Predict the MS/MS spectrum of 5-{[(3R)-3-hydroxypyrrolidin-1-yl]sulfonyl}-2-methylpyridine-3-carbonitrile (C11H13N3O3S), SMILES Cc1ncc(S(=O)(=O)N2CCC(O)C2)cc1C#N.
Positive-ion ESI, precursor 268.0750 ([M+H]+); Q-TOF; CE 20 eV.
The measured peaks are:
+++ (over 30%): 86.061 / 268.076 / 183.023 | ++ (5 to 30%): 119.061 / 135.056 | + (up to 5%): 68.051 / 134.048 / 250.066
CCS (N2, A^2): 161.3
